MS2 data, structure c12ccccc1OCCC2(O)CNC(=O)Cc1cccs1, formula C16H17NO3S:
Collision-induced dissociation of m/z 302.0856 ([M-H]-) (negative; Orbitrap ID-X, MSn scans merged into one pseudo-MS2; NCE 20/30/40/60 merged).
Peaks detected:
41.9982 5
65.0396 7
71.0138 25
92.0268 9
93.0346 100
119.0503 7
121.0295 20
147.0451 55
148.0404 10
148.0530 27
149.0607 53
150.0559 90
160.0767 14
178.0870 41
274.0537 7
302.0846 14
